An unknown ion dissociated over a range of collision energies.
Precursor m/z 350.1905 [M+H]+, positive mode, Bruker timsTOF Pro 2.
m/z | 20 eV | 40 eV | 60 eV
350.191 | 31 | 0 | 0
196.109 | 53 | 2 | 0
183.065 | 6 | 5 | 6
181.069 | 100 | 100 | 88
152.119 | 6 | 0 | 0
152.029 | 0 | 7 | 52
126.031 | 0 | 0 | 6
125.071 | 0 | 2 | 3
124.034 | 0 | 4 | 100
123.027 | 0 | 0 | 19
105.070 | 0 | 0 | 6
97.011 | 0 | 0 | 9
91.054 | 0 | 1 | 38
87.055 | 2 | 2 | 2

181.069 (C10H13OS+) dominates at low energy and 124.034 (C7H8S+) at high energy.
{"fragments": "196.109 C9H14N3O2+; 181.069 C10H13OS+; 124.034 C7H8S+; 123.027 C7H7S+; 91.054 C7H7+", "formula": "C18H27N3O2S", "smiles": "CCCc1sc(C(=O)N2CCC(N3CCNC3=O)CC2)cc1CC", "name": "1-[1-(4-ethyl-5-propylthiophene-2-carbonyl)piperidin-4-yl]imidazolidin-2-one"}
